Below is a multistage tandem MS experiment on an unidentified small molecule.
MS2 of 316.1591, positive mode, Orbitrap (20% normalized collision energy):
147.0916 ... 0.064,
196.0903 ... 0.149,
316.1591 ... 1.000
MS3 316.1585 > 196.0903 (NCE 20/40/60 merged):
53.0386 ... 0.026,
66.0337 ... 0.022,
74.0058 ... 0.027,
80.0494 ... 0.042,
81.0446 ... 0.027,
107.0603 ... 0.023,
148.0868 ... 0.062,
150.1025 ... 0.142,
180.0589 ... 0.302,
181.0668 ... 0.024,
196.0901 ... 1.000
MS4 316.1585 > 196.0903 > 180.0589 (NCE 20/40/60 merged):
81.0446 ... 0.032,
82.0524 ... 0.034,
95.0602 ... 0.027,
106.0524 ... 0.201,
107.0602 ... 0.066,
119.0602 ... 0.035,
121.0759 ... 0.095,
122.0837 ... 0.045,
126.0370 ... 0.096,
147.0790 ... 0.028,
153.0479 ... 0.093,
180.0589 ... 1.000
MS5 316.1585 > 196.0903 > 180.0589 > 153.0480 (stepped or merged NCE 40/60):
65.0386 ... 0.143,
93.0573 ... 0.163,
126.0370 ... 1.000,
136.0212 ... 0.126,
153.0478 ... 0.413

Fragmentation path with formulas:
C16H22N5S+ -(C7H8N2)-> C9H14N3S+ -(CH4)-> C8H10N3S+ -(CHN)-> C7H9N2S+
Question: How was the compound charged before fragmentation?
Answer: [M+H]+
Question: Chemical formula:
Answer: C16H21N5S
Question: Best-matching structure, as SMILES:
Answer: CSc1nc(C)c(C)c(N2CCN(c3ccccn3)CC2)n1
